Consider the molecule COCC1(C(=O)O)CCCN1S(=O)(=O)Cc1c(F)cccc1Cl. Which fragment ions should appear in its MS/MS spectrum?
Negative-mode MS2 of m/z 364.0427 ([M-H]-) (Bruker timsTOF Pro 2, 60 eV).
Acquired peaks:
82.0662 33
93.9874 26
104.9800 15
121.9828 23
141.9998 17
143.0073 100
158.0822 27
185.9543 18
